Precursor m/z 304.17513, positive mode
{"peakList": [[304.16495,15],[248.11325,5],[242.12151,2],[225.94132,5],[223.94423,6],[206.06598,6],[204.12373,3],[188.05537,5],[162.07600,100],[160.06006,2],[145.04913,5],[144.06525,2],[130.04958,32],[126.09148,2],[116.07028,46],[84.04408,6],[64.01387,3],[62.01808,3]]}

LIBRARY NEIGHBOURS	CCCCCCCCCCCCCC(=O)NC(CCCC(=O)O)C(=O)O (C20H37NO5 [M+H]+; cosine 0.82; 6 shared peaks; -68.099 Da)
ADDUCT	[M+H]+
CANDIDATE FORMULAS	C14H25NO6 (-1.1 ppm), C10H21F4N5O (-1.2 ppm), C10H22ClN9 (-2.7 ppm); 7 CHNOPSFCl formulas within 5 ppm
FORMULA	C14H25NO6
RDBE	3
SMILES	O=C(NC(CCC(=O)OC)C(=O)OC(C)(C)C)OC(C)C
INSTRUMENT	Orbitrap ID-X
COLLISION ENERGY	20% (normalized)
